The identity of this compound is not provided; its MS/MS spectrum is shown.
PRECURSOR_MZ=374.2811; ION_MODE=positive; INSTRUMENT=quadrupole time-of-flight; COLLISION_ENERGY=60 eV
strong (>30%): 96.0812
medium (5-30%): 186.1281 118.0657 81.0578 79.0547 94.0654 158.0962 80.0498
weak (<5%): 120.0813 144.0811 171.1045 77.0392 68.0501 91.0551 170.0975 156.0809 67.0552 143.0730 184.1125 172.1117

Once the [M+H]+ adduct is accounted for, M = 374.2811 - 1.0073 = 373.2738 Da.
Elemental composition C22H35N3O2 (+2.4 ppm, RDBE 7), picked from 15 formulas within 10 ppm.
Key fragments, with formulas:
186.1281 C13H16N+, loss of C9H20N2O2
158.0962 C11H12N+, loss of C11H24N2O2
120.0813 C8H10N+, loss of C14H26N2O2
118.0657 C8H8N+, loss of C14H28N2O2
96.0812 C6H10N+, loss of C16H26N2O2
94.0654 C6H8N+, loss of C16H28N2O2
81.0578 C5H7N+, loss of C17H29N2O2
80.0498 C5H6N+, loss of C17H30N2O2
79.0547 C6H7+, loss of C16H29N3O2
Observed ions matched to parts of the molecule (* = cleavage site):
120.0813 *CNc1ccccc1C*
118.0657 *CNc1ccccc1C*
96.0812 *CC1CCN(*)CC1
81.0578 *C1CCN(*)CC1
We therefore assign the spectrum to c1(NCC2CCN(C(=O)CC(C)C)CC2)ccccc1CN1CCOCC1, a compound of formula C22H35N3O2.
